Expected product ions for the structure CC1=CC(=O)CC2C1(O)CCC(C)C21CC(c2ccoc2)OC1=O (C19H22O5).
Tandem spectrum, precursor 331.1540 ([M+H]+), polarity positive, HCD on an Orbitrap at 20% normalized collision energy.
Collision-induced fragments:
121.065		20 "C8H9O+"
135.081		5 "C9H11O+"
173.096		6 "C12H13O+"
179.071		13 "C10H11O3+"
199.112		32 "C14H15O+"
217.123		100 "C14H17O2+"
225.128		6 "C16H17O+"
227.107		5 "C15H15O2+"
239.143		4 "C17H19O+"
245.118		12 "C15H17O3+"
249.128		5 "C18H17O+"
267.138		41 "C18H19O2+"
285.149		14 "C18H21O3+"
295.133		4 "C19H19O3+"
313.144		16 "C19H21O4+"
331.154		9 "C19H23O5+"
